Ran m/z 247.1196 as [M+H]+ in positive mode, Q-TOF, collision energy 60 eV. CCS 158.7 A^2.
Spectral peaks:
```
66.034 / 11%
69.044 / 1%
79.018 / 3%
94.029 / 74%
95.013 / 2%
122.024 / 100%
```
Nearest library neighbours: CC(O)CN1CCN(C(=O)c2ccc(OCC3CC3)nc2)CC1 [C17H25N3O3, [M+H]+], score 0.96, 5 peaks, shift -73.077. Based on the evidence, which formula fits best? C12H14N4O2. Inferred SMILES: O=C(NCCCn1ccnc1)c1ccc(O)nc1.
